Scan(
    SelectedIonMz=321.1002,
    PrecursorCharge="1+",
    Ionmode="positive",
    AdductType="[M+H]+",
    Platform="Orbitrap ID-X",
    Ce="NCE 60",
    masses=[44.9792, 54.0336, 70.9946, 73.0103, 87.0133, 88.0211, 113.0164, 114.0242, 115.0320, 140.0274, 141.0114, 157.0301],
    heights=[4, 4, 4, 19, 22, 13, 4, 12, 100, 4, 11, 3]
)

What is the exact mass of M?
320.0943
Name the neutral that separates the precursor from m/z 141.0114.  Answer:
C9H12N2O2
What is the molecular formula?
C14H16N4O3S
What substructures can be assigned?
amide; methoxy; aniline nitrogen; benzene ring; thiazole
What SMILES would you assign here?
COc1cccc(C=NNC(=O)c2sc(N)nc2C)c1OC
